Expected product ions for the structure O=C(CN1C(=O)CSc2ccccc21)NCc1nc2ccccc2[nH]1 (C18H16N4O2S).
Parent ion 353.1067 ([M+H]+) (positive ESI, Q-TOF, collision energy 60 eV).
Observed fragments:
77.039[32] C6H5+; 89.040[26] C7H5+; 90.047[23] C7H6+; 104.050[85] C7H6N+; 106.066[72] C7H8N+; 109.011[231] C6H5S+; 116.050[51] C8H6N+; 117.058[1000] C8H7N+; 131.061[324] C8H7N2+; 149.030[36] C8H7NS+; 150.037[938] C8H8NS+
